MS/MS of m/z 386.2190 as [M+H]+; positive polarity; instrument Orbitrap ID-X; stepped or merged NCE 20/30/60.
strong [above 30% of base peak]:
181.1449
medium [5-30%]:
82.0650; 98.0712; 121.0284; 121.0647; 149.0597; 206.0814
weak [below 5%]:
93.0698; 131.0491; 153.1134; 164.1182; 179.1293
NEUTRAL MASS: 385.2114
FORMULA: C20H27N5O3
RDBE: 10
GROUPS: amide, benzene ring, piperidine
SMILES: c1ccc(C(=O)NCC(=O)N2CCC(c3nncn3CC)CC2)c(OCC)c1
